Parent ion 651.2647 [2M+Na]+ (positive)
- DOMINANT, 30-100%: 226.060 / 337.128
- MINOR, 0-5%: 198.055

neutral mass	314.1379
formula	C16H18N4O3
precursor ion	C32H36N8NaO6+
smiles	O=C(O)C1CCCCN1C(=O)Cn1cc(-c2ccccc2)nn1
instrument	Bruker timsTOF Pro 2
collision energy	40 eV
ccs	289.2
